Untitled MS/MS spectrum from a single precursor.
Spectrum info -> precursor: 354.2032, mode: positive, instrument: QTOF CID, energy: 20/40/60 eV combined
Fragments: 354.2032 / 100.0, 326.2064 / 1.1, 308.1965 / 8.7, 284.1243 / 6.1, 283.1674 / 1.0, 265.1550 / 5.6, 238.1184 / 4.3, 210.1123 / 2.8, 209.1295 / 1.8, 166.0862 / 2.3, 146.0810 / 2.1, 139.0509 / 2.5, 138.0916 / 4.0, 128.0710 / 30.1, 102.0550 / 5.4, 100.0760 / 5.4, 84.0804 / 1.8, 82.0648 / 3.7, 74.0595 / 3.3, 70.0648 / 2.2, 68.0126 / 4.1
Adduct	[M+H]+
Formula	C17H27N3O5
Smiles	CCC(CC)c1cc(C(=O)N2CCOC(CN(C)CC(=O)O)C2)on1
Name	2-[methyl({4-[3-(pentan-3-yl)-1,2-oxazole-5-carbonyl]morpholin-2-yl}methyl)amino]acetic acid
